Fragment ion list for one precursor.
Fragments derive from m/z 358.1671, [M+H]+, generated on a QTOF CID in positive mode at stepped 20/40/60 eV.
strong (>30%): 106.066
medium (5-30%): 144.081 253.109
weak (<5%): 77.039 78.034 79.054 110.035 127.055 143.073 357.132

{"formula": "C21H19N5O", "groups": "urea; benzene ring; pyridine; pyrazole", "smiles": "O=C(Nc1ccn(CCc2ccncc2)n1)Nc1cccc2ccccc12"}
